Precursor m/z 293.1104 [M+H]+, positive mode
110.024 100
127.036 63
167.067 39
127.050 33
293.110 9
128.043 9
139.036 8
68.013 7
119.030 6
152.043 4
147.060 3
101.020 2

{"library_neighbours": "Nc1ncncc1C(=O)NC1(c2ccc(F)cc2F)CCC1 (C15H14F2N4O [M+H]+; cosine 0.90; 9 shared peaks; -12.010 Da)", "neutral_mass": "292.1023", "formula": "C15H14F2N2O2", "fragments": "167.067 C10H9F2+; 127.036 C7H5F2+; 110.024 C5H4NO2+", "groups": "amide, benzene ring, aryl fluoride", "smiles": "Cc1ocnc1C(=O)NCC1(c2ccc(F)cc2F)CC1", "instrument": "Bruker timsTOF Pro 2", "collision_energy": "stepped 20/40/60 eV", "ccs": "160.5"}
